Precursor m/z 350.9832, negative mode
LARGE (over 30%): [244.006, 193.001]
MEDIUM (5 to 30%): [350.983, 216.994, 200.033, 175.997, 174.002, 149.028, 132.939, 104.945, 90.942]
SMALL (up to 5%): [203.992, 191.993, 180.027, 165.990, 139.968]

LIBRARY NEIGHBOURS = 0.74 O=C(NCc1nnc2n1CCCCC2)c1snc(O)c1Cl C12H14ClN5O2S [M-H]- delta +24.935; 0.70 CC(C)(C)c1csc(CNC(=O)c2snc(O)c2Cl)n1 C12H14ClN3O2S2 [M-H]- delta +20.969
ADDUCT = [M-H]-
CANDIDATE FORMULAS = C12H8ClF3N2O3S (+2.4 ppm), C11H10Cl2F4O4 (+3.5 ppm), C13H3F3N4O3S (+7.6 ppm); 145 CHNOPSFCl formulas within 10 ppm
FORMULA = C12H8ClF3N2O3S
FRAGMENTS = 200.033 C9H5F3NO-; 132.939 C3ClNOS-; 104.945 C2ClNS-
SMILES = O=C(NCc1ccc(OC(F)F)c(F)c1)c1snc(O)c1Cl
INSTRUMENT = Bruker timsTOF Pro 2
COLLISION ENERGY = 40 eV
CCS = 178.5
